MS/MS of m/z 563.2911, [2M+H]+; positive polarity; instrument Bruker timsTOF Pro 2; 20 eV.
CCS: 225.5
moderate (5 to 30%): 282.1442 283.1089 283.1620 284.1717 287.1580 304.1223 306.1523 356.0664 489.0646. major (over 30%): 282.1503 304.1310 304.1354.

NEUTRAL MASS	281.1427
FORMULA	C15H20FNO3
FRAGMENTS	282.1503 C15H21FNO3+
